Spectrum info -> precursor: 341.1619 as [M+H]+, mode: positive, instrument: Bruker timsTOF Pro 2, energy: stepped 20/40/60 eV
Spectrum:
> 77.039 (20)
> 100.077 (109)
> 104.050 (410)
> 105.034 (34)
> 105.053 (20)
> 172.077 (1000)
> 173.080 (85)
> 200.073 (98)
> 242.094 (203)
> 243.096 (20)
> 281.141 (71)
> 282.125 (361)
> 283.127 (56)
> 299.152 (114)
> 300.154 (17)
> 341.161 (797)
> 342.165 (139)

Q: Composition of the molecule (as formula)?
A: C18H20N4O3
Q: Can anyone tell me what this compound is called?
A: N-(2-{5-[(5-methyl-2-phenyl-1,3-oxazol-4-yl)methyl]-1,2,4-oxadiazol-3-yl}propan-2-yl)acetamide
Q: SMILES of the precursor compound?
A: CC(=O)NC(C)(C)c1noc(Cc2nc(-c3ccccc3)oc2C)n1
